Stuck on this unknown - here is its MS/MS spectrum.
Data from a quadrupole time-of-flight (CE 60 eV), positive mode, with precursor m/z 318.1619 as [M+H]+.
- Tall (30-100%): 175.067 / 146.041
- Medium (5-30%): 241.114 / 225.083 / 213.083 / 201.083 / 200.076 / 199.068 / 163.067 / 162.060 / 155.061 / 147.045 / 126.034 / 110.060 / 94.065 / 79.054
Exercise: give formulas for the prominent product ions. 241.114 C15H14FN2+, 213.083 C13H10FN2+, 201.083 C12H10FN2+, 199.068 C12H8FN2+, 175.067 C10H8FN2+, 163.067 C9H8FN2+, 162.060 C9H7FN2+, 146.041 C9H5FN+. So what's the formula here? C17H20FN3O2. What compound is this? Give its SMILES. CNC(=O)CC1(O)CCCN(c2nccc3ccc(F)cc23)C1.
